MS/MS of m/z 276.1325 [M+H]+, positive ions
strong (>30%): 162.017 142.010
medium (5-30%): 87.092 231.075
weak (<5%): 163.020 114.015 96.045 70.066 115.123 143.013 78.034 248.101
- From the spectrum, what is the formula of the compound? C12H16F3N3O
- Label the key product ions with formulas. 162.017 C6H3F3NO+; 142.010 C6H2F2NO+; 87.092 C4H11N2+
- Note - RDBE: 5
- Substructure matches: amide, tertiary amine, pyrrolidine, trifluoromethyl
- Candidate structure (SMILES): CN(C)C1CCN(C(=O)c2c[nH]c(C(F)(F)F)c2)C1
- MS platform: Bruker timsTOF Pro 2
- CE: 40 eV
- Collision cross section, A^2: 160.0
